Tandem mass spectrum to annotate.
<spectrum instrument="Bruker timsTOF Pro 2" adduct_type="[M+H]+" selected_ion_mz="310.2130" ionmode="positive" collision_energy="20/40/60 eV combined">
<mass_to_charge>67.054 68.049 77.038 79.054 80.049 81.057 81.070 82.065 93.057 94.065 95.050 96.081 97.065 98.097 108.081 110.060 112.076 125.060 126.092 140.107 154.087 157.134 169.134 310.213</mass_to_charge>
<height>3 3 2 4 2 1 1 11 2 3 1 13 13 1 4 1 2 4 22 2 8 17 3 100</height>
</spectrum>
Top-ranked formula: C16H27N3O3. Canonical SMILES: O=C(N1CCC2(CC1)CNCCO2)C12CNCC1CCOC2.
